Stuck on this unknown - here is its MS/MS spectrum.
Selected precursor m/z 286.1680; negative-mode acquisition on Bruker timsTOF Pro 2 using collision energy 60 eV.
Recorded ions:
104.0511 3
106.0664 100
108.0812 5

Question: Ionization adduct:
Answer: [M-H]-
Question: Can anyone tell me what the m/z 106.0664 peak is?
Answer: C7H8N-
Question: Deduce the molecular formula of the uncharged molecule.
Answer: C15H21N5O
Question: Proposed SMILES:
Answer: Cc1ccc(NCCNC(=O)C2(C#N)CCCCC2)nn1
